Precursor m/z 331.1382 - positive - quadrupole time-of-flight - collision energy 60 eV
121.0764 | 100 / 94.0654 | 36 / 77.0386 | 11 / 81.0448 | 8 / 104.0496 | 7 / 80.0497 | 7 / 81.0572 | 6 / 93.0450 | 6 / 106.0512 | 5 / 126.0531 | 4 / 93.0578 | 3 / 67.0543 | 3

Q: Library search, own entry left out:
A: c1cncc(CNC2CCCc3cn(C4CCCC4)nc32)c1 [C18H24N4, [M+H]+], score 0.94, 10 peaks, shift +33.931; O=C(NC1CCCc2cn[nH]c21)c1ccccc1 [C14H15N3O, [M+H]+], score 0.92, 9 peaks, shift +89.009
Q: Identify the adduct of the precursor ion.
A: [M+H]+
Q: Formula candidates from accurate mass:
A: C15H22O8 (-1.6 ppm), C14H17F3N4O2 (+1.7 ppm), C12H28ClN2O2PS (+3.5 ppm); 58 CHNOPSFCl formulas within 10 ppm
Q: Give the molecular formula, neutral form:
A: C14H17F3N4O2
Q: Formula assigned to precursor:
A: C14H18F3N4O2+
Q: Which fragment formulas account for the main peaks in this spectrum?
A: 126.0531 C4H7F3N+, 121.0764 C7H9N2+, 106.0512 C6H6N2+, 104.0496 C7H6N+, 94.0654 C6H8N+, 93.0450 C5H5N2+, 81.0448 C4H5N2+, 80.0497 C5H6N+
Q: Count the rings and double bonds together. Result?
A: 7
Q: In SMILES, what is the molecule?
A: O=C1CN(C(=O)C2CCCc3[nH]ncc32)CCN1CC(F)(F)F
Q: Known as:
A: 4-(4,5,6,7-tetrahydro-1H-indazole-4-carbonyl)-1-(2,2,2-trifluoroethyl)piperazin-2-one
